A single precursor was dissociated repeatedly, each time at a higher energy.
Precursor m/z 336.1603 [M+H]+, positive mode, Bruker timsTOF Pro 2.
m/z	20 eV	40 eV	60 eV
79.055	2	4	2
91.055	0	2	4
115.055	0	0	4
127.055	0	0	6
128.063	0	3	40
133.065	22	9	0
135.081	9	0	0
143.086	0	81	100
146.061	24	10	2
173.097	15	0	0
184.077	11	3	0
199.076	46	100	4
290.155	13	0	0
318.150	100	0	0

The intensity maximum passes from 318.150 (C21H20NO2+) at low energy to 143.086 (C11H11+) at high energy.
1. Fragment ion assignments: 318.150 C21H20NO2+, 290.155 C20H20NO+, 199.076 C13H11O2+, 184.077 C12H10NO+, 173.097 C12H13O+, 146.061 C9H8NO+, 143.086 C11H11+, 133.065 C9H9O+
2. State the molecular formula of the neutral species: C21H21NO3
3. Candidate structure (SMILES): CCc1ccc(-c2ccc(C(=O)Nc3cc(CO)ccc3C)o2)cc1
4. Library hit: 5-(4-ethylphenyl)-N-[5-(hydroxymethyl)-2-methylphenyl]furan-2-carboxamide
